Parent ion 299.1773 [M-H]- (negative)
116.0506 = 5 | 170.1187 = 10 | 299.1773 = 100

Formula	C18H24N2O2
Groups	carboxylic acid; secondary amine; benzene ring; indole
Name	N-(cyclohexylmethyl)tryptophan
Smiles	O=C(O)C(Cc1c[nH]c2ccccc12)NCC1CCCCC1
Instrument	Orbitrap ID-X
Collision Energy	NCE 20%
